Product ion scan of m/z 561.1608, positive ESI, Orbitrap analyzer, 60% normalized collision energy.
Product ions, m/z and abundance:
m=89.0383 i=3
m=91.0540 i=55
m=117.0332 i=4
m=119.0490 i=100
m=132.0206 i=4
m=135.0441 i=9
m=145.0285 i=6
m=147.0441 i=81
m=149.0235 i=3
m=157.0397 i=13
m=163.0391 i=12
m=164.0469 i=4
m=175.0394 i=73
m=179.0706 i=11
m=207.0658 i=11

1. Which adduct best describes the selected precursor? [M+H]+
2. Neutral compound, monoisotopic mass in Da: 560.1530
3. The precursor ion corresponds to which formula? C27H29O13+
4. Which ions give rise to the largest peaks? 175.0394 C10H7O3+, 163.0391 C9H7O3+, 147.0441 C9H7O2+, 119.0490 C8H7O+, 91.0540 C7H7+
5. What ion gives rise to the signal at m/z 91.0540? C7H7+
6. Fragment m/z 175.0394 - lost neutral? C17H22O10
7. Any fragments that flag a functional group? 163.0391 = caffeoyl acylium; 147.0441 = coumaroyl acylium; 91.0540 = benzyl/tropylium
8. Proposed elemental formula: C27H28O13
9. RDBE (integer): 14
10. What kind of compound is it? Organooxygen compounds / Alcohols and polyols
11. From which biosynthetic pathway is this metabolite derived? Shikimates and Phenylpropanoids / Phenylpropanoids (C6-C3)
12. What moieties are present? carboxylic acid, ester, phenol, alcohol, methoxy, benzene ring
13. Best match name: 5-O-caffeoyl-4-O-sinapoylquinic acid
14. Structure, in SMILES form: C(=O)(C=Cc1ccc(O)c(O)c1)OC1CC(O)(C(=O)O)CC(O)C1OC(=O)C=Cc1cc(OC)c(O)c(OC)c1
